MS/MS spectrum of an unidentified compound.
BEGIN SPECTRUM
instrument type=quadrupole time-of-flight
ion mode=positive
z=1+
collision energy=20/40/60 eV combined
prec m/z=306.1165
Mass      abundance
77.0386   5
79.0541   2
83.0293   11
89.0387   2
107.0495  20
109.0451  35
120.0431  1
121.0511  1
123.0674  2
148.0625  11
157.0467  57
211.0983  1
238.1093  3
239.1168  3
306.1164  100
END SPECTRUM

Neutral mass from [M+H]+: 306.1165 - 1.0073 = 305.1092 Da.
Accurate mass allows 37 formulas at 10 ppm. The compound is C14H13F2N5O (+1.3 ppm, 10 rings plus double bonds).
Fragment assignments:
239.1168 C13H13N5+, loss of CHF2O
157.0467 C8H7F2O+, loss of C6H7N5
109.0451 C7H6F+, loss of C7H8FN5O
107.0495 C7H7O+, loss of C7H7F2N5
77.0386 C6H5+, loss of C8H9F2N5O; phenyl
Fragmentation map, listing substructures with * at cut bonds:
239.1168 *c1cccc(CN(C)c2ncnc3[nH]ncc23)c1
157.0467 *Cc1cccc(OC(F)F)c1
107.0495 *Cc1cccc(O*)c1
77.0386 *c1cccc(*)c1
Pretty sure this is CN(Cc1cccc(OC(F)F)c1)c1ncnc2[nH]ncc12 - formula checks out as C14H13F2N5O.
